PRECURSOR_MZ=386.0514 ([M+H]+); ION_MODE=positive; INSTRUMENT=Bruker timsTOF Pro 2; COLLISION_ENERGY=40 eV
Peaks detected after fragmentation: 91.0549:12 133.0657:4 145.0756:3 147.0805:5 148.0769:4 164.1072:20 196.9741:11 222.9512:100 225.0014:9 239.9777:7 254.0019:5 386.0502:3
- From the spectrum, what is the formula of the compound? C18H16BrN3O2
- What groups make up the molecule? amide; methoxy; benzene ring; pyridine; aryl bromide
- Tentative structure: C(=O)(NC1(c2ccc(OC)cc2)CC1)c1c[nH]c2ncc(Br)cc12
